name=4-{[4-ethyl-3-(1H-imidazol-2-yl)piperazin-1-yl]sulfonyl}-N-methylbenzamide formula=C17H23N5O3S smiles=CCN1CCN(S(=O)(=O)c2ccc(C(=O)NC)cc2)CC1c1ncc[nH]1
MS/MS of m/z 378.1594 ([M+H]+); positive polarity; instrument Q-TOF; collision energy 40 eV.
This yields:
s 30-100%: m/z 111.0924 [C6H11N2+]
m 5-30%: m/z 83.0615 [C4H7N2+] / 96.0692 [C5H8N2+] / 97.0764 [C5H9N2+] / 310.1233 [C14H20N3O3S+]
w 0-5%: m/z 69.0464 [C3H5N2+]
Ion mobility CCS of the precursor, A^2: 191.9
